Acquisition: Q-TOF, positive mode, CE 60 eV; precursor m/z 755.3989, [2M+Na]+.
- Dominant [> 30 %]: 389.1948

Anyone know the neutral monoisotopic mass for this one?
366.2056
Which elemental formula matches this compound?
C21H26N4O2
Note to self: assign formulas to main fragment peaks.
389.1948 C21H26N4NaO2+
